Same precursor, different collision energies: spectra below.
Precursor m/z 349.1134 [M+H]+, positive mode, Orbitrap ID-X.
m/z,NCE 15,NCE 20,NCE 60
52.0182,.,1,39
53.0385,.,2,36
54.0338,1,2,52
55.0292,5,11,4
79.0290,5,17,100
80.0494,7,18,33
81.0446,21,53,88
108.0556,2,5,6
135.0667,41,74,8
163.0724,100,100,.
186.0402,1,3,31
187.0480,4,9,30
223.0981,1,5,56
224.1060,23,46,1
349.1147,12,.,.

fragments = 163.0724 C6H7N6+
formula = C14H11F3N8
smiles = FC(F)(F)c1nc2ccccc2n1CCNc1ccc2nnnn2n1
